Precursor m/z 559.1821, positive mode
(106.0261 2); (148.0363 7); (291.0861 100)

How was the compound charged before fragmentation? [2M+Na]+. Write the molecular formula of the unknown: C14H12N4O2. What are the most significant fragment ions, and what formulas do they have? 291.0861 C14H12N4NaO2+. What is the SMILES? O=C(COc1cccc2ccccc12)Nc1nnc[nH]1. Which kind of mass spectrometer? Bruker timsTOF Pro 2. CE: 20/40/60 eV combined. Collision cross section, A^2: 243.9.
